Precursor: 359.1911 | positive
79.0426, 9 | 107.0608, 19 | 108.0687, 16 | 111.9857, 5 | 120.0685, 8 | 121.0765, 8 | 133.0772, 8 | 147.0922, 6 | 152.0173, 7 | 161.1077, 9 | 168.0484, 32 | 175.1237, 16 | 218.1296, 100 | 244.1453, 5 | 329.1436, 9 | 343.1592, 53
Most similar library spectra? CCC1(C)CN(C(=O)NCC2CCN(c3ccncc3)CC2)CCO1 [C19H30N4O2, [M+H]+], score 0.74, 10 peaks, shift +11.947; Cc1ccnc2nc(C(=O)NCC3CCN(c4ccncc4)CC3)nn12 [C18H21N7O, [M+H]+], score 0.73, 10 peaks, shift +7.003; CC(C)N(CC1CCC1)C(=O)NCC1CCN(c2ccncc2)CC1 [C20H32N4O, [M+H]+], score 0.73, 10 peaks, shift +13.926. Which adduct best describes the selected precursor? [M+H]+. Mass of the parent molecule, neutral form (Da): 358.1827. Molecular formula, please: C19H26N4OS. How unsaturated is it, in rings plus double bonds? 9. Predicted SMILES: CC(C)(C)c1nc(C(=O)NCC2CCN(c3ccncc3)CC2)cs1. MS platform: Bruker timsTOF Pro 2. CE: 60 eV. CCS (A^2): 199.4.
